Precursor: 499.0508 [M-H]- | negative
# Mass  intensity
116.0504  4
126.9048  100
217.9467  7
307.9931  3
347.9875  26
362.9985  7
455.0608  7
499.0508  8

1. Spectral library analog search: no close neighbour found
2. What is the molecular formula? C23H21IN2O3
3. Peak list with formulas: 455.0608 C22H20IN2O-, 362.9985 C15H12IN2O-, 347.9875 C15H11INO-, 217.9467 C6H5IN-, 126.9048 I-
4. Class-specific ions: 126.9048 = iodide
5. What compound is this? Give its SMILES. O=C(O)c1cc(I)ccc1NC(=O)C(Cc1ccccc1)NCc1ccccc1
6. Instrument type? Orbitrap ID-X, MSn scans merged into one pseudo-MS2
7. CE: NCE 20/30/40/60 merged
